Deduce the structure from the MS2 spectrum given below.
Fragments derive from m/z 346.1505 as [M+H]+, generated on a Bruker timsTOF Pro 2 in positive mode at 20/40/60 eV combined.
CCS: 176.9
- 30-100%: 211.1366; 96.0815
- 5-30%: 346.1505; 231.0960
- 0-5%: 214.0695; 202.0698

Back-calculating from [M+H]+, 346.1505 - 1.0073 yields a neutral mass of 345.1432 Da.
54 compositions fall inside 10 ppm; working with C17H20FN5S (+2.5 ppm; RDBE 10).
Given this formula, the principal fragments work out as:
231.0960 C13H15N2S+, loss of C4H6FN3
211.1366 C10H16FN4+, loss of C7H5NS
96.0815 C6H10N+, loss of C11H11FN4S
Thus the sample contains 2-(1-{[1-(2-fluoroethyl)-1H-1,2,4-triazol-5-yl]methyl}piperidin-2-yl)-1,3-benzothiazole (C17H20FN5S), drawn as FCCn1ncnc1CN1CCCCC1c1nc2ccccc2s1.
